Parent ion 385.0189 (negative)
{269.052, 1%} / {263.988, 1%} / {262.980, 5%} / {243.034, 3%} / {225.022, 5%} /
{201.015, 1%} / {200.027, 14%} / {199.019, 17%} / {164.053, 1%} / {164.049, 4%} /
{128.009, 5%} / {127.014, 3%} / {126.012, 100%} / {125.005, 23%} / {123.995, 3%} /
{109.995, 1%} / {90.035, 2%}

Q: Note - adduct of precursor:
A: [M-H]-
Q: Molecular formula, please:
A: C16H16Cl2N2O3S
Q: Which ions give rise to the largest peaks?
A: 126.012 C6H5ClN-
Q: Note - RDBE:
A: 9
Q: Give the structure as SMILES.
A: CC(C)NC(=O)c1ccc(Cl)c(S(=O)(=O)Nc2ccc(Cl)cc2)c1
Q: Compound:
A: 4-chloro-3-[(4-chlorophenyl)sulfamoyl]-N-(propan-2-yl)benzamide
Q: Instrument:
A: Bruker timsTOF Pro 2
Q: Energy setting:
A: 60 eV
Q: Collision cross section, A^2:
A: 181.8
